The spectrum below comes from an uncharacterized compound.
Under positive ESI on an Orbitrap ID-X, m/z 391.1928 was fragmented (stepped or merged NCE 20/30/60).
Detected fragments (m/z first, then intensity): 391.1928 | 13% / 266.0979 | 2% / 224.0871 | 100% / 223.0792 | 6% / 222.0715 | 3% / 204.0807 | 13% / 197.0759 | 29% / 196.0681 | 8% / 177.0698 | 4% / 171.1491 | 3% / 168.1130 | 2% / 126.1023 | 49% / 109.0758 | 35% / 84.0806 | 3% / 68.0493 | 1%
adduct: [M+H]+
neutral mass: 390.1856
precursor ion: C23H24FN4O+
fragments: 224.0871 C15H11FN+; 126.1023 C6H12N3+; 109.0758 C6H9N2+
formula: C23H23FN4O
rdbe: 14
groups: amide, benzene ring, indole, pyrazole, aryl fluoride
smiles: Cn1cc(CCNC(=O)CCc2c(-c3ccccc3)[nH]c3ccc(F)cc23)cn1
name: 3-(5-fluoro-2-phenyl-1H-indol-3-yl)-N-[2-(1-methyl-1H-pyrazol-4-yl)ethyl]propanamide
